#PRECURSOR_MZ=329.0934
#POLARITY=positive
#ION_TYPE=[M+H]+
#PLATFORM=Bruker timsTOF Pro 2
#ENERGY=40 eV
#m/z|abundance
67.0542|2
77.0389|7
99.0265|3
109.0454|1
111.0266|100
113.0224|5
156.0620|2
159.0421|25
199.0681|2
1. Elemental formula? C15H15F3N2OS
2. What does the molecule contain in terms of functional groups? urea; benzene ring; thiophene; trifluoromethyl
3. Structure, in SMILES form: C(CNC(=O)NCc1cccc(C(F)(F)F)c1)c1cccs1
